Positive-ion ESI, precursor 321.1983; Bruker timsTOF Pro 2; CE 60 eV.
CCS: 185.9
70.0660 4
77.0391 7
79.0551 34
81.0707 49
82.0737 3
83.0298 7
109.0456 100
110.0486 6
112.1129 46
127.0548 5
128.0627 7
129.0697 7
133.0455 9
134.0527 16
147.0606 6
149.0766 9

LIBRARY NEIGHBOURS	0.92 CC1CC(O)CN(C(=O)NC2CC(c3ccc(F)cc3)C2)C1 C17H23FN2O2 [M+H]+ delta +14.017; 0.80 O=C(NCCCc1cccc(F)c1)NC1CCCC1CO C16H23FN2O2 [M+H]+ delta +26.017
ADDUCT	[M+H]+
FORMULA	C18H25FN2O2
GROUPS	alcohol; urea; benzene ring; aryl fluoride
SMILES	CN(CC1(O)CCCC1)C(=O)NC1CC(c2ccc(F)cc2)C1
